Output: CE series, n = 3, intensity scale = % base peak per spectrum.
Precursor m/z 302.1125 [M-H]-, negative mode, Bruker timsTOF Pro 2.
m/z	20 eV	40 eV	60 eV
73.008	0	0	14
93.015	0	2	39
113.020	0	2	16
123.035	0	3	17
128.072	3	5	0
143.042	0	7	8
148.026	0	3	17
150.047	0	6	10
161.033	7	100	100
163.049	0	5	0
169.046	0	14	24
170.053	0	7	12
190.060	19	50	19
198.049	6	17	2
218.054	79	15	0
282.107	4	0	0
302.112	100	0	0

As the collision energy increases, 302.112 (C13H15F3N3O2-) gives way to 161.033 (C6H4F3N2-) as the dominant ion.
FRAGMENTS	218.054 C8H7F3N3O-, 198.049 C8H6F2N3O-, 190.060 C7H7F3N3-, 170.053 C7H6F2N3-, 161.033 C6H4F3N2-, 150.047 C7H5FN3-, 148.026 C5H3F3N2-, 123.035 C6H4FN2-
FORMULA	C13H16F3N3O2
SMILES	CC(O)(C(=O)N1CCc2[nH]nc(C(F)(F)F)c2C1)C1CC1
NAME	2-cyclopropyl-2-hydroxy-1-[3-(trifluoromethyl)-1H,4H,5H,6H,7H-pyrazolo[4,3-c]pyridin-5-yl]propan-1-one
